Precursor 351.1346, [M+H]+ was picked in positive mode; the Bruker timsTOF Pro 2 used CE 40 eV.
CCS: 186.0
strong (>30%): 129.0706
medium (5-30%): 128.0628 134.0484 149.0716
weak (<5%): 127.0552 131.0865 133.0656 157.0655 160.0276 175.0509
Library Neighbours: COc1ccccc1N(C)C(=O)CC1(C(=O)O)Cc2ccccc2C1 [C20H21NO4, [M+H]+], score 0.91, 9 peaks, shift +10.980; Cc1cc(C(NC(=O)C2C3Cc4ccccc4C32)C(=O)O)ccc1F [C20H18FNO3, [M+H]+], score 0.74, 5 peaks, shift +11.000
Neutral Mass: 350.1267
Candidate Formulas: C10H22ClF3N6S (+1.7 ppm), C20H18N2O4 (+1.9 ppm), C10H19ClF4N6O (+8.1 ppm), C17H28ClFS2 (-9.1 ppm); 85 CHNOPSFCl formulas within 10 ppm
Formula: C20H18N2O4
Fragments: 175.0509 C9H7N2O2+, 149.0716 C8H9N2O+, 134.0484 C7H6N2O+, 129.0706 C10H9+, 128.0628 C10H8+
Name: 2-{[(5-cyano-2-methoxyphenyl)carbamoyl]methyl}-2,3-dihydro-1H-indene-2-carboxylic acid
Smiles: COc1ccc(C#N)cc1NC(=O)CC1(C(=O)O)Cc2ccccc2C1
